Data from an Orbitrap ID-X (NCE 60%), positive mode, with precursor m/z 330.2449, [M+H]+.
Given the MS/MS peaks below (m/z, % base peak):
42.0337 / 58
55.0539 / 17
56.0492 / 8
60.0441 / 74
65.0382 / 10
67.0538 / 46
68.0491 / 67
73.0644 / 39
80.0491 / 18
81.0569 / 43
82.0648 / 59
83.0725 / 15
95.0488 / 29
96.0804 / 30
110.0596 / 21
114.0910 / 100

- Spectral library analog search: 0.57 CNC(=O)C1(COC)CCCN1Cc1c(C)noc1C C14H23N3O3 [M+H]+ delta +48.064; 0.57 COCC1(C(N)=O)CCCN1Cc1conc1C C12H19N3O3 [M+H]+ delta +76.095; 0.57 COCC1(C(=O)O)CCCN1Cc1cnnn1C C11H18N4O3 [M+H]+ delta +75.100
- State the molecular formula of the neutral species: C17H35NO3Si
- Which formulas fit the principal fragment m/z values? 114.0910 C6H12NO+, 68.0491 C4H6N+, 60.0441 C2H6NO+
- Determine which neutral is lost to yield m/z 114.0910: C11H24O2Si
